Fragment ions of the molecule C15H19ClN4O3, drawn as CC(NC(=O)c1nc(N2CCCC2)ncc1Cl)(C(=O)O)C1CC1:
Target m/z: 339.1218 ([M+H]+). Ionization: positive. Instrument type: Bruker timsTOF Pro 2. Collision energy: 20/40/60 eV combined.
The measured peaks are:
112.991 6 C4H2ClN2+
128.002 5 C4H3ClN3+
140.001 34 C5H3ClN3+
182.049 100 C8H9ClN3+
210.043 4 C9H9ClN3O+
227.070 67
293.117 12 C14H18ClN4O+
339.122 98 C15H20ClN4O3+
